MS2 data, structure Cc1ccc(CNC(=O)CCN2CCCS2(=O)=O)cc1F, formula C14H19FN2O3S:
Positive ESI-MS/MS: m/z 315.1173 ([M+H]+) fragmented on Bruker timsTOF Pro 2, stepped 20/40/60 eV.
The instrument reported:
strong (>30%): 123.061 [C8H8F+]
medium (5-30%): 77.039 103.055 [C8H7+] 134.028 [C4H8NO2S+] 315.118 [C14H20FN2O3S+]
weak (<5%): 140.087 [C8H11FN+]
CCS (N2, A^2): 171.3
